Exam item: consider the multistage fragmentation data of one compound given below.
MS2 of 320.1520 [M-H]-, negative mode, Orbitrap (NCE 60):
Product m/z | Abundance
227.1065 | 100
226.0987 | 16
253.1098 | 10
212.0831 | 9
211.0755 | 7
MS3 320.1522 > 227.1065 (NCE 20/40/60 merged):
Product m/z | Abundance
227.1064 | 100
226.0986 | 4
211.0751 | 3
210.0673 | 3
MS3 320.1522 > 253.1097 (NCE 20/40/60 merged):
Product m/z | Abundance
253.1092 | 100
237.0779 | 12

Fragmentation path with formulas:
C18H18N5O- -(C5H5N2)-> C13H13N3O-
formula: C18H19N5O
smiles: Cc1ccc(Oc2ccc(Nc3cc(C(C)C)ncn3)cc2)nn1
